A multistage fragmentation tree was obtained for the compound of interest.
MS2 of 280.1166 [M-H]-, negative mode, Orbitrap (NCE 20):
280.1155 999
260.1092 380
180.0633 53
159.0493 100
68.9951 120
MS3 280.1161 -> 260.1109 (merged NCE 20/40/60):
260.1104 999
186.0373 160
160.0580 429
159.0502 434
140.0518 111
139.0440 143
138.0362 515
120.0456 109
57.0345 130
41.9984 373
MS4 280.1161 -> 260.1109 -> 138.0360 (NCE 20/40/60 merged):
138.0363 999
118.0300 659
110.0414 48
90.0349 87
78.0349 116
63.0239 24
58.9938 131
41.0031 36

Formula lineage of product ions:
C12H17F3NO3- -(FH)-> C12H16F2NO3- -(C5H11FO2)-> C7H5FNO-
Q: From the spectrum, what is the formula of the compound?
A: C12H18F3NO3
Q: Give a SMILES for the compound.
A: CC(C)(C)OC(=O)N1CCC(C(=O)C(F)(F)F)CC1
